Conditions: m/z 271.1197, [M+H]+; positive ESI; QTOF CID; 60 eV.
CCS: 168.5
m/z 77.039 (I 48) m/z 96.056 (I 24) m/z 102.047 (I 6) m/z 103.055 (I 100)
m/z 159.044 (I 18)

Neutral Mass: 270.1117
Formula: C14H14N4O2
Fragments: 103.055 C8H7+; 96.056 C4H6N3+; 77.039 C6H5+
Rdbe: 10
Smiles: Cc1ccc2oc(C(=O)NCCc3nnc[nH]3)cc2c1
